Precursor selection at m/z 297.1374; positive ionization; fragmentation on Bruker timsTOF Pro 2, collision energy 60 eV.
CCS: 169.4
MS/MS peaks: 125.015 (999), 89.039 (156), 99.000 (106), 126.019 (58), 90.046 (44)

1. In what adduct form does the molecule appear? [M+H]+
2. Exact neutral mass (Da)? 296.1292
3. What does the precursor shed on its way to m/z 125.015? C8H16N2O2
4. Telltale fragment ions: 125.015 = chlorobenzyl
5. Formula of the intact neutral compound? C15H21ClN2O2
6. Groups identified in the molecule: amide; methoxy; tertiary amine; benzene ring; pyrrolidine; aryl chloride
7. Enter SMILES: CNC(=O)C1(COC)CCCN1Cc1ccc(Cl)cc1
8. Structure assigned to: 1-[(4-chlorophenyl)methyl]-2-(methoxymethyl)-N-methylpyrrolidine-2-carboxamide
